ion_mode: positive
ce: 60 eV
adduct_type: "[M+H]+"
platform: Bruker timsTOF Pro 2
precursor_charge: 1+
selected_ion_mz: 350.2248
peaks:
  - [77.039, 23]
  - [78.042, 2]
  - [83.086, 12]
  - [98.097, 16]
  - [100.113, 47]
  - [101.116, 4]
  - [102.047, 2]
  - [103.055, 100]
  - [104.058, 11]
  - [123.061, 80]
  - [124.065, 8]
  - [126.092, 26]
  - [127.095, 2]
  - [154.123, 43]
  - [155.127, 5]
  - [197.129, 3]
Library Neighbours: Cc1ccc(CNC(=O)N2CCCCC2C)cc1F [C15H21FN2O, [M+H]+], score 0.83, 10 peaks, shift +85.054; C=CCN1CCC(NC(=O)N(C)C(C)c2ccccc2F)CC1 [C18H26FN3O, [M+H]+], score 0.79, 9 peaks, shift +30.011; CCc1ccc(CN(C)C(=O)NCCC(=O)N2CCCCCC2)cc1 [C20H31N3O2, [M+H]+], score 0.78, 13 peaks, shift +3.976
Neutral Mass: 349.2166
Formula: C19H28FN3O2
Fragments: 154.123 C9H16NO+, 126.092 C7H12NO+, 123.061 C8H8F+, 100.113 C6H14N+, 77.039 C6H5+
Groups: amide; urea; benzene ring; aryl fluoride
Smiles: CC(c1ccccc1F)N(C)C(=O)NCCC(=O)N1CCCCCC1
